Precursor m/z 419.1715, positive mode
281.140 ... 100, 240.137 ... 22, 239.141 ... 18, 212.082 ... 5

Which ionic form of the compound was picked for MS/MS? [M+H]+. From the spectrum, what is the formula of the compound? C23H22N4O4. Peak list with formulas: 281.140 C16H17N4O+; 212.082 C12H10N3O+. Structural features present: amide, benzene ring, pyrrolidine. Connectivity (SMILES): O=C(COc1ccc2c(c1)OCO2)Nc1ccc(-c2ccc(N3CCCC3)nn2)cc1. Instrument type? Orbitrap ID-X. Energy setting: NCE 60.
